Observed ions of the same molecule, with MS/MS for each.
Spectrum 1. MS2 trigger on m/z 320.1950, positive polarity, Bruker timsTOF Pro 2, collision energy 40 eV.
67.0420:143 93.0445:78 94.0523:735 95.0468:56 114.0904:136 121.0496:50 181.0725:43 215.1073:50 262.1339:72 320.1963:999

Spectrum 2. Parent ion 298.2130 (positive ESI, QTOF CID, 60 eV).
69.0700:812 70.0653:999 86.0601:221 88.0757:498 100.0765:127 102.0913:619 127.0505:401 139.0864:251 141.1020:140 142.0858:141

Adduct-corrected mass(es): 297.2058 from 320.1950 as [M+Na]+, 297.2057 from 298.2130 as [M+H]+.
FORMULA	C15H27N3O3
FRAGMENTS	from the [M+H]+ precursor, 127.0505 C5H7N2O2+, 102.0913 C5H12NO+, 88.0757 C4H10NO+, 70.0653 C4H8N+, 69.0700 C5H9+
SMILES	COCCN1CCCN(C(=O)N(C)C2CCCC2)CC1=O
